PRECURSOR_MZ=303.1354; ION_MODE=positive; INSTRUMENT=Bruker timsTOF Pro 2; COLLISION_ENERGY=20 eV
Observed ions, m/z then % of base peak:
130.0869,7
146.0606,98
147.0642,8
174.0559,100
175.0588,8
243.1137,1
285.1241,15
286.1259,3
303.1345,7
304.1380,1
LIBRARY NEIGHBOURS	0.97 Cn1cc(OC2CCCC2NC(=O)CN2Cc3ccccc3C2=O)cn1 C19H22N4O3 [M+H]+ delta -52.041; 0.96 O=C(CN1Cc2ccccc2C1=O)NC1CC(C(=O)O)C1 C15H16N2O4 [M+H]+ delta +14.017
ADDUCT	[M+H]+
CANDIDATE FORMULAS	C12H25F2O2PS (+0.1 ppm), C15H23ClO4 (-1.2 ppm), C8H23ClN6O2S (-3.5 ppm), C16H18N2O4 (+4.9 ppm), C11H24F2N2OS2 (-5.6 ppm); 39 CHNOPSFCl formulas within 10 ppm
FORMULA	C16H18N2O4
FRAGMENTS	285.1241 C16H17N2O3+, 174.0559 C10H8NO2+, 146.0606 C9H8NO+, 130.0869 C6H12NO2+
NEUTRAL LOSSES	H2O (water) to 285.1241
SMILES	O=C(O)CC1CCCN1C(=O)CN1Cc2ccccc2C1=O
